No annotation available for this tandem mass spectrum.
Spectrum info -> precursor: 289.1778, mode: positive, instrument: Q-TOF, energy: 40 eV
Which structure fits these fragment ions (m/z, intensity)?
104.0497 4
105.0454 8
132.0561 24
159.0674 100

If [M+H]+ is correct, the neutral compound is 289.1778 - 1.0073 = 288.1705 Da.
Against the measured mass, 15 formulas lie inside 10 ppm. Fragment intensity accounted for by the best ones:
C11H21FN6O2 -1.7 ppm, 80%
C14H20N6O +2.3 ppm, 100%
C12H25N4O2P -3.4 ppm, 74%
Most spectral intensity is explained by C14H20N6O; it sits at +2.3 ppm with RDBE 8.
Product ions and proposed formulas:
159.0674 C8H7N4+, loss of C6H14N2O
132.0561 C7H6N3+, loss of C7H15N3O
105.0454 C6H5N2+, loss of C8H16N4O
Cleaved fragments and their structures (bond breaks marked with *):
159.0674 *Cc1cccnc1-n1cncn1
105.0454 *NCc1cccnc1*
These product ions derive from CC(C)C(C)NC(=O)NCc1cccnc1-n1cncn1, molecular formula C14H20N6O.
